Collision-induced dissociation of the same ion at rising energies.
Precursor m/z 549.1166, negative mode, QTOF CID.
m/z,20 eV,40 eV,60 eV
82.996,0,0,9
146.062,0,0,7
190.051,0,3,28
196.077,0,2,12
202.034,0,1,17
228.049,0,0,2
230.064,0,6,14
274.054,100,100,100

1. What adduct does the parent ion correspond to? [2M-H]-
2. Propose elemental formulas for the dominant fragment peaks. 274.054 C14H12NO3S-, 230.064 C13H12NOS-, 202.034 C11H8NOS-, 190.051 C10H8NO3-
3. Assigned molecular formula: C14H13NO3S
4. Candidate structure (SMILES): O=C(O)CCc1ccc(NC(=O)c2ccsc2)cc1
